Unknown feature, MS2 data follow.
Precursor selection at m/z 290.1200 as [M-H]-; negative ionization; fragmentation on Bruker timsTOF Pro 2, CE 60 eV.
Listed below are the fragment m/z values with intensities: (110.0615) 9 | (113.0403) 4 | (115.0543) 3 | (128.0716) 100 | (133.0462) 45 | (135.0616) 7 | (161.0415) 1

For [M-H]- the neutral molecule weighs 290.1200 + 1.0073 = 291.1273.
Formula: C16H18FNO3, +0.7 ppm, RDBE 8 (one of 23 candidates at 10 ppm).
Which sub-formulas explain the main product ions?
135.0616 C9H8F-, loss of C7H9NO3
133.0462 C9H6F-, loss of C7H11NO3
128.0716 C6H10NO2-, loss of C10H7FO
110.0615 C6H8NO-, loss of C10H9FO2
Q: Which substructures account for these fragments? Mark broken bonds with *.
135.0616 *CC=Cc1ccc(F)cc1
133.0462 *CC=Cc1ccc(F)cc1
128.0716 *NC1CCC(C(=O)O)C1
It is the C16H18FNO3 compound drawn as O=C(CC=Cc1ccc(F)cc1)NC1CCC(C(=O)O)C1.
